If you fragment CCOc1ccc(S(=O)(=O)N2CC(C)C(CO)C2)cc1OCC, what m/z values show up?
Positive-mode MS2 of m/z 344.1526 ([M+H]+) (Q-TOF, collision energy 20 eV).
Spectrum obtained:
| m/z | rel. int. |
|---|---|
| 344.154 | 100 |
| 229.054 | 68 |
| 181.087 | 15 |
| 165.092 | 47 |
| 114.092 | 19 |
| 98.097 | 17 |
CCS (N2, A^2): 182.4
